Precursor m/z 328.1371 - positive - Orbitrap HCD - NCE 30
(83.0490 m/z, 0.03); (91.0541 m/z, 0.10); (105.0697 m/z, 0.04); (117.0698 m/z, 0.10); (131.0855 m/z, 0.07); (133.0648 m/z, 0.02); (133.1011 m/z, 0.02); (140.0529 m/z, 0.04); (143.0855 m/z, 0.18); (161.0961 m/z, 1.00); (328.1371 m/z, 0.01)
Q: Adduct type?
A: [M+H-H2O]+
Q: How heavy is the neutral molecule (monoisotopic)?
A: 345.1399
Q: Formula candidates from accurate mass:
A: C19H23NO3S (+1.5 ppm), C14H30Cl2NO2P (+3.7 ppm), C15H22F2N3O2P (-4.0 ppm), C16H21F2NO5 (+4.7 ppm); 27 CHNOPSFCl formulas within 5 ppm
Q: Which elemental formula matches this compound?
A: C19H23NO3S
Q: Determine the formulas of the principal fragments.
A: 161.0961 C11H13O+; 143.0855 C11H11+; 91.0541 C7H7+
Q: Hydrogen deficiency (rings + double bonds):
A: 9
Q: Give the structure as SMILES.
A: C(C)(O)(CNC(=O)C1(c2ccccc2)CCOCC1)c1cccs1
